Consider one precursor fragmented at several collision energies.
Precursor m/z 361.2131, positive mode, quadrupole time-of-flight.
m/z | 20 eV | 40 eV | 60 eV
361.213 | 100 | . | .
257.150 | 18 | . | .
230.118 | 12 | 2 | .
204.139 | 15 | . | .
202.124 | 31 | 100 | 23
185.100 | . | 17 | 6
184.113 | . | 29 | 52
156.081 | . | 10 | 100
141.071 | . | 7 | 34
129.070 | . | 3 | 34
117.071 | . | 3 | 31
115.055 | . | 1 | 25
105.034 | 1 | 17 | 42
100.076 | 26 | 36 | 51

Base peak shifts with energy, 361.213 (C20H29N2O4+) first, then 156.081 (C11H10N+) at the top of the ramp.
Q: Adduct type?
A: [M+H]+
Q: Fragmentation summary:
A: 257.150 C12H21N2O4+, 230.118 C14H16NO2+, 204.139 C13H18NO+, 202.124 C13H16NO+, 184.113 C13H14N+, 156.081 C11H10N+, 141.071 C11H9+, 129.070 C10H9+
Q: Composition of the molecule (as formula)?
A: C20H28N2O4
Q: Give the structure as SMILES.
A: O=C(NCC1CCC(CO)O1)N1CCCC2OC(c3ccccc3)CC21
